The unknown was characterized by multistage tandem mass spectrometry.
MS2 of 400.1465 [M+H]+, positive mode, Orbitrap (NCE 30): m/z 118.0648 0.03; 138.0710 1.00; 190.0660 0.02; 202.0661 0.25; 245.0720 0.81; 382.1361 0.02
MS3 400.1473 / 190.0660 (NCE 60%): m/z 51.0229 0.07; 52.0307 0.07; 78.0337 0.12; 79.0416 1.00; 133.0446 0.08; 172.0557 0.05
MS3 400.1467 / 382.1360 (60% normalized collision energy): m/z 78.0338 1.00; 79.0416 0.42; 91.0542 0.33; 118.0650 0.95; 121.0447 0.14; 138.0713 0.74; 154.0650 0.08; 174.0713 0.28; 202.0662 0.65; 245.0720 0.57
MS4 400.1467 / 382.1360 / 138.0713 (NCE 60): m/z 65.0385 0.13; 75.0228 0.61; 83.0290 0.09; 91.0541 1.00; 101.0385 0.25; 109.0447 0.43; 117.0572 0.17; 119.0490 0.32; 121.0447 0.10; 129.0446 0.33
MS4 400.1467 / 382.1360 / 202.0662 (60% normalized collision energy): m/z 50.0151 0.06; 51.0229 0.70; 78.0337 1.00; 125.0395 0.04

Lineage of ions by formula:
C21H20F2N3O3+, minus C10H11FN2O2 gives C11H9FNO+
C21H20F2N3O3+, minus H2O gives C21H18F2N3O2+, minus C13H9FN2O2 gives C8H9FN+
C21H20F2N3O3+, minus H2O gives C21H18F2N3O2+, minus C9H9FN2O gives C12H9FNO+
{"formula": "C21H19F2N3O3", "smiles": "O=C(NCc1ccc(Oc2cccnc2)c(F)c1)NCC(O)c1ccc(F)cc1"}
